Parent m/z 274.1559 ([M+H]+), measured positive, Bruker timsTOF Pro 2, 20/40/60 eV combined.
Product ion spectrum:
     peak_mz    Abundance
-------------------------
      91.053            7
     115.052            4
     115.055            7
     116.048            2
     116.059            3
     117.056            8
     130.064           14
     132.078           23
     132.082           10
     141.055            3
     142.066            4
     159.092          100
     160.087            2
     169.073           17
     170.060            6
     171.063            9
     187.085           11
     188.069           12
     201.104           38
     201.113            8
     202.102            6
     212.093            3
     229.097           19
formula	C15H19N3O2
smiles	c1cccc2[nH]cc(CC(NC(C)=O)C(=O)N(C)C)c12
